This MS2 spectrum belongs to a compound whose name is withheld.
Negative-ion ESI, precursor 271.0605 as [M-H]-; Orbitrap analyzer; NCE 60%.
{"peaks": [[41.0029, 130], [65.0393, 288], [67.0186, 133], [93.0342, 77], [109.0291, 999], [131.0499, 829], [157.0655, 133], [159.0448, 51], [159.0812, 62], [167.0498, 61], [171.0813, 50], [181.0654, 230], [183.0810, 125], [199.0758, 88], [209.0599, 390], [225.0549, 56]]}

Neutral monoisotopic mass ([M-H]-): 271.0605 + 1.0073 = 272.0678 Da
Candidates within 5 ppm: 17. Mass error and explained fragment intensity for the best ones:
C10H13ClN4O3 +0.6 ppm, 91%
C9H13N4O4P +1.2 ppm, 79%
C13H14F2O2S -1.8 ppm, 82%
C15H12O5 -2.6 ppm, 100%
C8H9FN6O4 +3.1 ppm, 79%
The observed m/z 183.0810 matches C13H11O-, which is contained in C15H12O5 and absent from C10H13ClN4O3.
Best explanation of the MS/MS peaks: C15H12O5 (-2.6 ppm, RDBE 10).
Reading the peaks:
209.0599 C14H9O2-, loss of CH2O3
181.0654 C13H9O-, loss of C2H2O4
131.0499 C9H7O-, loss of C6H4O4
109.0291 C6H5O2-, loss of C9H6O3
65.0393 C5H5-, loss of C10H6O5
Explained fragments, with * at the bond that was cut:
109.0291 *c1c(O)cccc1O
The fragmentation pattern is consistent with C1(c2c(O)cccc2O)OC(=O)c2cc(C)cc(O)c21, formula C15H12O5.
Predicted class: Benzofuranones
